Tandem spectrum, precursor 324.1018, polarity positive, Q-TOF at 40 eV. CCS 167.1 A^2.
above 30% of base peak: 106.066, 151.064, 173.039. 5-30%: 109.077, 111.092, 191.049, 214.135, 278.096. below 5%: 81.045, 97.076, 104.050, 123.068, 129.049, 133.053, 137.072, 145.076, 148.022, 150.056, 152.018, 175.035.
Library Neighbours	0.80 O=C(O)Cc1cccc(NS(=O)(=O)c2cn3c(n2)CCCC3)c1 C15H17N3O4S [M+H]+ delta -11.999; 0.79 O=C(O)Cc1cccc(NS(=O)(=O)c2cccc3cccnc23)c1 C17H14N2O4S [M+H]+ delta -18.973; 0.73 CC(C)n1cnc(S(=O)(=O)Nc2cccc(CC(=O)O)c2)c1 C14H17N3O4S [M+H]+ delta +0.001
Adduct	[M+H]+
Neutral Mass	323.0940
Formula	C14H17N3O4S
Fragments	278.096 C13H16N3O2S+; 151.064 C8H9NO2+; 129.049 C5H9N2S+; 111.092 C6H11N2+; 109.077 C6H9N2+; 106.066 C7H8N+
Smiles	CCn1cc(S(=O)(=O)Nc2cccc(CC(=O)O)c2)nc1C
